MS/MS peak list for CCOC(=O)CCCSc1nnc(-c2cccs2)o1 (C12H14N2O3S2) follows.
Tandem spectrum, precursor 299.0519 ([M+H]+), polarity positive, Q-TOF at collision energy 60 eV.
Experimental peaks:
m/z: 82.995; height: 3; label: C4H3S+ | m/z: 87.044; height: 100; label: C4H7O2+ | m/z: 88.022; height: 6 | m/z: 108.999; height: 4 | m/z: 110.006; height: 4 | m/z: 110.991; height: 32; label: C5H3OS+
Collision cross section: 166.3
